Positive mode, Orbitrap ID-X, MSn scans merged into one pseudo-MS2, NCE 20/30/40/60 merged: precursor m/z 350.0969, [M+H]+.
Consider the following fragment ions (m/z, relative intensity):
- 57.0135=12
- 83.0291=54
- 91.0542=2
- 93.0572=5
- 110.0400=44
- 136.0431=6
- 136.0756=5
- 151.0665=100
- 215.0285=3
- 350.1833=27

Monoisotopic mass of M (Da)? 349.0896. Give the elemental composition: C16H16FN3O3S. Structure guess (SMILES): Cc1ccccc1NC(=O)CN1c2cc(F)ccc2N(C)S1(=O)=O.
